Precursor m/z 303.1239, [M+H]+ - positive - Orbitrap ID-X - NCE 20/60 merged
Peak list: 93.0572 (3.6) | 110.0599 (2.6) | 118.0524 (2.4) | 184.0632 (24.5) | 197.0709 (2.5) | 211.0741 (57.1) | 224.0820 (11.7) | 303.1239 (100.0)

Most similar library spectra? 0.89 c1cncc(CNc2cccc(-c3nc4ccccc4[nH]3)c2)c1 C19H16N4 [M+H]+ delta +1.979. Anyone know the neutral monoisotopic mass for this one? 302.1168. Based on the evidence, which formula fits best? C18H14N4O. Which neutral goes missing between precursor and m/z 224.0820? C5H5N. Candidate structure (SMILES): c1ccc(CNc2ccc(-c3nc4ncccc4o3)cc2)nc1.
